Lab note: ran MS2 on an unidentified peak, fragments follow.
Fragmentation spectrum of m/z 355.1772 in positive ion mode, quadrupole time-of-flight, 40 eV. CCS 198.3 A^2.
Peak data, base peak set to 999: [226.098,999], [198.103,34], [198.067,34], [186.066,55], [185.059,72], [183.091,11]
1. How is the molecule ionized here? [M+H]+
2. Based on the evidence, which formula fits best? C19H22N4O3
3. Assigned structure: O=C(Nc1cc(-c2ccccc2)nn1C1CC1)C(=O)NC1CC(CO)C1
